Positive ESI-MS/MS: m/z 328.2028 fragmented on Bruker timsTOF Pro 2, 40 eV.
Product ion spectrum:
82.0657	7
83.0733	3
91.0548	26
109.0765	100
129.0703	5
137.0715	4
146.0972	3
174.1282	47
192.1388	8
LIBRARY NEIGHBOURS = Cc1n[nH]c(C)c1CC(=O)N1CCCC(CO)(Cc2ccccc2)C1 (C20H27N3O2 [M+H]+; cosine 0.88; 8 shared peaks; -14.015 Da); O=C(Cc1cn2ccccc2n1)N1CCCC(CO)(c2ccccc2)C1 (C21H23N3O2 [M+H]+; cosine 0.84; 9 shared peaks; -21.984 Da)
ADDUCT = [M+H]+
FORMULA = C19H25N3O2
RDBE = 9
NAME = 2-(3,5-dimethyl-1H-pyrazol-4-yl)-1-[3-(hydroxymethyl)-3-phenylpiperidin-1-yl]ethan-1-one
SMILES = Cc1n[nH]c(C)c1CC(=O)N1CCCC(CO)(c2ccccc2)C1
